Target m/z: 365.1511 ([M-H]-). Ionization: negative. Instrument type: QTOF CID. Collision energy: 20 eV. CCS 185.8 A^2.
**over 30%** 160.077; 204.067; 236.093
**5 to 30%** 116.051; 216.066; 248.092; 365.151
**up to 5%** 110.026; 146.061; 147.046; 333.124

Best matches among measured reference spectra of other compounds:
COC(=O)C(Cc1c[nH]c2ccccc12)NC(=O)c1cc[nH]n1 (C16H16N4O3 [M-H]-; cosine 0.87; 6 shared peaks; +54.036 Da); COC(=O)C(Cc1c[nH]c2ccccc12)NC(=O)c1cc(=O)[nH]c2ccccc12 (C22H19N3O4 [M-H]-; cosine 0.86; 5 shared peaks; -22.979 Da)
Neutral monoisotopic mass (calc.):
366.1580
What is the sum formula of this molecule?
C21H22N2O4
Structure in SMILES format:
COC(=O)C(Cc1c[nH]c2ccccc12)NC(=O)CCc1ccccc1O
